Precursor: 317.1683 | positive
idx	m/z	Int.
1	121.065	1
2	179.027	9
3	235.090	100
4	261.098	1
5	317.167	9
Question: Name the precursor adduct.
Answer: [M+H]+
Question: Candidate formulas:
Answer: C18H24N2OS (+0.3 ppm), C14H27ClF2O3 (-2.1 ppm), C12H27Cl2FN4 (+4.2 ppm), C13H24F4N2S (+4.4 ppm), C15H22F6 (-4.9 ppm); 17 CHNOPSFCl formulas within 5 ppm
Question: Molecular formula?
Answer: C18H24N2OS
Question: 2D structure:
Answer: CCCCSc1nc2ccccc2c(=O)n1C1CCCCC1
Question: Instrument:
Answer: Orbitrap ID-X
Question: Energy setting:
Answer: NCE 20%
